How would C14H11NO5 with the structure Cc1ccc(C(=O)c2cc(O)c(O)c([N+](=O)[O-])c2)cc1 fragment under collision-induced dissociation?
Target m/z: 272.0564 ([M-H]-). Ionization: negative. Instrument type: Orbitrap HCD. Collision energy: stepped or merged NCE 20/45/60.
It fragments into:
x=272.0557, abundance=100 | x=255.0532, abundance=4 | x=242.0579, abundance=8 | x=241.0500, abundance=2 | x=225.0552, abundance=11 | x=214.0629, abundance=3 | x=197.0602, abundance=2 | x=182.0605, abundance=8 | x=181.0653, abundance=12 | x=169.0653, abundance=6 | x=141.0705, abundance=3 | x=115.0549, abundance=2
